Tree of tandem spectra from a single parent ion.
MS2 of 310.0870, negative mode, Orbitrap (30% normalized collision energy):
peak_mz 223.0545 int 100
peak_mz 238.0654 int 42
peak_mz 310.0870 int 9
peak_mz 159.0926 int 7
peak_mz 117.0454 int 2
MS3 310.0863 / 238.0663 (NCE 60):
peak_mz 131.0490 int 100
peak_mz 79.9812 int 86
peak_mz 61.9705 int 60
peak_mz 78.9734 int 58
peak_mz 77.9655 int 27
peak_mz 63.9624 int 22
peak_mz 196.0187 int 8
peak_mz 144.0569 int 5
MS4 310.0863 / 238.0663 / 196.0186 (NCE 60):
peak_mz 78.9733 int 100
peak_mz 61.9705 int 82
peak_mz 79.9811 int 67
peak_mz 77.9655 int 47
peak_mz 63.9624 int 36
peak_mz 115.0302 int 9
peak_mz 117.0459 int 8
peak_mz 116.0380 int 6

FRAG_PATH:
C13H16N3O4S-, minus C3H4O2 gives C10H12N3O2S-, minus C3H6 gives C7H6N3O2S-
ADDUCT	[M-H]-
FORMULA	C13H17N3O4S
SMILES	CC(NS(=O)(=O)c1ccc2c(cnn2C(C)C)c1)C(=O)O
